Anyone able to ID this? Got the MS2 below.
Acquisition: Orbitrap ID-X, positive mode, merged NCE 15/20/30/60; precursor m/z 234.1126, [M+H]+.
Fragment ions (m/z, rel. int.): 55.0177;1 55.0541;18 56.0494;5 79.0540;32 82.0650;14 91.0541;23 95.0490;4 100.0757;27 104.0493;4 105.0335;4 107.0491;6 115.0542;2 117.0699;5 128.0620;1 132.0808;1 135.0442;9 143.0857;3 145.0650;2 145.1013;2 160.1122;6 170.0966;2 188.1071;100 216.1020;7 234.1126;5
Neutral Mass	233.1052
Neutral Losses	H2O (water) to 216.1020, CH2O2 (formic acid (or H2O + CO)) to 188.1071
Diagnostic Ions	91.0541 = benzyl/tropylium
Formula	C13H15NO3
Rdbe	7
Smiles	O=C(O)C(c1ccccc1)N1CCCCC1=O
